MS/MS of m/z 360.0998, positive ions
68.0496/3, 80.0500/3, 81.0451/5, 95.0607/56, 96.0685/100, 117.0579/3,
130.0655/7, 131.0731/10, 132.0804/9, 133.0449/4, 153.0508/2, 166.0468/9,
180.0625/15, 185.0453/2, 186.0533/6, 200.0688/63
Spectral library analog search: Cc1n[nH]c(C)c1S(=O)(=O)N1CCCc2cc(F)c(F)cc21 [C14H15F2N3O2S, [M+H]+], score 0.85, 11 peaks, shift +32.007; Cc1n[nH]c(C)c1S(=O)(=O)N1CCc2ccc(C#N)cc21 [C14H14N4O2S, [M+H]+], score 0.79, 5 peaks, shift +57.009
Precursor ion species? [M+H]+
Molecular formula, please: C15H16F3N3O2S
Can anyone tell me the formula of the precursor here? C15H17F3N3O2S+
Notes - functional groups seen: aniline nitrogen, sulfonamide, benzene ring, pyrazole, trifluoromethyl
What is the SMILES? Cc1c(S(=O)(=O)N2CCCc3c2cccc3C(F)(F)F)cnn1C
MS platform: Bruker timsTOF Pro 2
CE: 60 eV
CCS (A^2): 173.3
